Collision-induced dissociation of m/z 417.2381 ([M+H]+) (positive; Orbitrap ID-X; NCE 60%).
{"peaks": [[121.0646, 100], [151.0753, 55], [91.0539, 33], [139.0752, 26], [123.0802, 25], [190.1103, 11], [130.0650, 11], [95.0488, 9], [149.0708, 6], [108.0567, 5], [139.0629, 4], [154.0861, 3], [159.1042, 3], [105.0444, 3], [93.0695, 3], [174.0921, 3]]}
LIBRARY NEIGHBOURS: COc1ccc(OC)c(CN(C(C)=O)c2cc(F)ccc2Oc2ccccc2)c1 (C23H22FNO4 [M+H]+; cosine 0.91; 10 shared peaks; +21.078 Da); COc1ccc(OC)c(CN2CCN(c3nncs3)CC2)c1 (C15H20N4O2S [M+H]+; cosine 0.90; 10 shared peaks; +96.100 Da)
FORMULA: C23H32N2O5
FRAGMENTS: 151.0753 C9H11O2+, 121.0646 C8H9O+, 91.0539 C7H7+
SMILES: COc1ccc(OC)c(COCC(O)CN2CCN(c3ccccc3OC)CC2)c1
